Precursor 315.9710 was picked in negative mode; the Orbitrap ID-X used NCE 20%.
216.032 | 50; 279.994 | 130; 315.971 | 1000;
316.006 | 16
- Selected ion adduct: [M-H]-
- Which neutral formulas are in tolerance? C9H11Cl2FNO4P (-1.3 ppm), C11H9Cl2N3O2S (-3.1 ppm), C8H9ClFNO7S (+3.3 ppm), C12H3F4NO3S (+4.1 ppm); 31 CHNOPSFCl formulas within 5 ppm
- Best-fit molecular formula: C11H9Cl2N3O2S
- What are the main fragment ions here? 279.994 C11H7ClN3O2S-
- Which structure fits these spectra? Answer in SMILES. NS(=O)(=O)c1cccnc1Nc1cccc(Cl)c1Cl
